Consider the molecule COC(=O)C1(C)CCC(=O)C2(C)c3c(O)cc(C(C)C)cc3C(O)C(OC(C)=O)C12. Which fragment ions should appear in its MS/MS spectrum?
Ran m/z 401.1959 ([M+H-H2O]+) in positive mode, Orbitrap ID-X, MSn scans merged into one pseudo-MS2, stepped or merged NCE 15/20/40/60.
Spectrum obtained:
* 281.1540 | 100%
* 341.1748 | 86%
* 211.1121 | 65%
* 253.1589 | 40%
* 195.0807 | 27%
* 239.1071 | 24%
* 323.1643 | 22%
* 193.1015 | 22%
